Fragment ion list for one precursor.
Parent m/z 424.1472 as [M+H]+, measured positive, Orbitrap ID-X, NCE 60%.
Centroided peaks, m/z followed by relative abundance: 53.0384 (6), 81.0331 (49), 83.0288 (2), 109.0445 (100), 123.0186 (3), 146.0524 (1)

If [M+H]+ is correct, the neutral compound is 424.1472 - 1.0073 = 423.1399 Da.
Mass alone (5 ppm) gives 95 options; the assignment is C23H19F2N3O3, error +1.1 ppm, RDBE 15.
Proposed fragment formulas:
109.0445 C7H6F+, loss of C16H14FN3O3; fluorobenzyl
81.0331 C5H5O+, loss of C18H15F2N3O2
53.0384 C4H5+, loss of C19H15F2N3O3
Result: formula C23H19F2N3O3, SMILES O=C(NCc1ccco1)c1cn(Cc2ccc(F)cc2)nc1OCc1ccc(F)cc1
